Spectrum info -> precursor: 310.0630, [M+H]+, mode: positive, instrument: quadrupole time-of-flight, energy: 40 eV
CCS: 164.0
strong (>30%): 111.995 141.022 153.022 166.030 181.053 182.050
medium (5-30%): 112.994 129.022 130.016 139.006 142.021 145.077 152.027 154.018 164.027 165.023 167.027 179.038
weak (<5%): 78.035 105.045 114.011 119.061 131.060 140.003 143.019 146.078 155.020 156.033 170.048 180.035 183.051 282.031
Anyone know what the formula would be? C13H13Cl2N5. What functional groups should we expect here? aniline nitrogen; pyridine; pyrrolidine; pyrimidine; aryl chloride. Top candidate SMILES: Clc1cnc(NC2CCN(c3ncccc3Cl)C2)nc1.
